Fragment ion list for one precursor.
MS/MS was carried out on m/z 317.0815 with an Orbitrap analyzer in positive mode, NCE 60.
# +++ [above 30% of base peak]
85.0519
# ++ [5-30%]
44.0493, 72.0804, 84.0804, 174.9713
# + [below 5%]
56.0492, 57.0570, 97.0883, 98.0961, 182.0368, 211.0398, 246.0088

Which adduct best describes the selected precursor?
[M+H]+
Identify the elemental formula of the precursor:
C14H19Cl2N2O2+
What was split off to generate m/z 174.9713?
C7H14N2O
Suggest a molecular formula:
C14H18Cl2N2O2
What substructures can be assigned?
amide; tertiary amine; benzene ring; pyrrolidine; aryl chloride
Which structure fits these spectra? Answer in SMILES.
C(CNC(=O)COc1ccc(Cl)cc1Cl)N1CCCC1
